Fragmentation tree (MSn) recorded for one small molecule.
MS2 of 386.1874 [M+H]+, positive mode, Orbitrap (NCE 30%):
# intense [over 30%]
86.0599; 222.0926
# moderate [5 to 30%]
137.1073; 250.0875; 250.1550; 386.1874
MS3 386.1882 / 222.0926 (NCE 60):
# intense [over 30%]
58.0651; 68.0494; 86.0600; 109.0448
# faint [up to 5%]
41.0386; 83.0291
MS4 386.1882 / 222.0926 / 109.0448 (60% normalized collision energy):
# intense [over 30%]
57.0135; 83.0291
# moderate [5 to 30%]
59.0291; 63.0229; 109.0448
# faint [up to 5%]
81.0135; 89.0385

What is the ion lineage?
C21H25FN3O3+, minus C9H12N2O gives C12H13FNO2+, minus C5H7NO2 gives C7H6F+
FORMULA: C21H24FN3O3
SMILES: CCc1cnccc1CNC(=O)C1CC(O)CN1C(=O)Cc1ccccc1F
